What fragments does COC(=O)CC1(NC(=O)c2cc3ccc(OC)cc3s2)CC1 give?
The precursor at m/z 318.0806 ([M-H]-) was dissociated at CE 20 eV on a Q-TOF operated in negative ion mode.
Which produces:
x=122.024 y=5.7, x=147.998 y=7.9, x=163.022 y=100.0, x=206.028 y=46.9, x=271.033 y=4.3, x=286.054 y=26.6, x=318.082 y=13.1
CCS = 179.7
